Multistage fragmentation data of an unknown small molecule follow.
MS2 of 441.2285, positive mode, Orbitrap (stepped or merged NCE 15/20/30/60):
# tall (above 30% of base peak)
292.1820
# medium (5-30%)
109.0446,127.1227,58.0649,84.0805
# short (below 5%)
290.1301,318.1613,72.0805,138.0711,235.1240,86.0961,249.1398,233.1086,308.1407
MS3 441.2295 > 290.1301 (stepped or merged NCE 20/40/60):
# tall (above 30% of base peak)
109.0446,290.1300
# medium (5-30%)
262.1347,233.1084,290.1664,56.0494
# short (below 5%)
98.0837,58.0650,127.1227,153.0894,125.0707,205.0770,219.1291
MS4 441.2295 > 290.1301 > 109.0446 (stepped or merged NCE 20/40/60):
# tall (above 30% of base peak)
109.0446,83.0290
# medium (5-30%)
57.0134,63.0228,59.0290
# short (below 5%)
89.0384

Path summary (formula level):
C24H30FN4O3+ -(C9H13NO)-> C15H17FN3O2+ -(C8H11N3O2)-> C7H6F+
Q: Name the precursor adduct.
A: [M+H]+
Q: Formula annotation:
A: C24H29FN4O3
Q: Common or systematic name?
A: 4-{1-[(4-FLUOROPHENYL)METHYL]-2-OXOPYRROLIDIN-3-YL}-N-(4-METHOXYPHENYL)-1,4-DIAZEPANE-1-CARBOXAMIDE
Q: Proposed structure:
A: COc1ccc(NC(=O)N2CCCN(C3CCN(Cc4ccc(F)cc4)C3=O)CC2)cc1
